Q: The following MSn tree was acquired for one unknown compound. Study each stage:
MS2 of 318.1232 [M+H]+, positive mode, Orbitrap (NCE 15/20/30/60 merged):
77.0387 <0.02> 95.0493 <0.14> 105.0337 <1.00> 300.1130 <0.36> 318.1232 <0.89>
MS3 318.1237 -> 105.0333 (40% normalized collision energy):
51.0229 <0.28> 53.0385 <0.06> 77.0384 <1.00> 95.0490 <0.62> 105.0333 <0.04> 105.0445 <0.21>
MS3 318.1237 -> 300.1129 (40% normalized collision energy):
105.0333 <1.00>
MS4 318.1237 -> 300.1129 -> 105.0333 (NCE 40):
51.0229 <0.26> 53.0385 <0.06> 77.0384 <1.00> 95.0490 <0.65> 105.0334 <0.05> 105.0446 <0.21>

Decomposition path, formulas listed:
C19H16N3O2+ -(C12H11N3O)-> C7H5O+
C19H16N3O2+ -(H2O)-> C19H14N3O+ -(C12H9N3)-> C7H5O+
Q: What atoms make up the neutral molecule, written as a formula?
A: C19H15N3O2
Q: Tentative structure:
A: O=C(Nc1cccc(NC(=O)c2ccccc2)n1)c1ccccc1
